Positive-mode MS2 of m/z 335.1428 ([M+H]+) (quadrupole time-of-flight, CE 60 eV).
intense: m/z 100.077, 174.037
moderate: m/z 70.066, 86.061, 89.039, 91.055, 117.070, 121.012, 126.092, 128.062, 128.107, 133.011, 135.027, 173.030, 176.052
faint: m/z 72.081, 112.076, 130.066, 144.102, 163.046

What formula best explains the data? C17H22N2O3S. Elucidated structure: Cc1nc(-c2ccc(OCC(O)CN3CCOCC3)cc2)cs1.
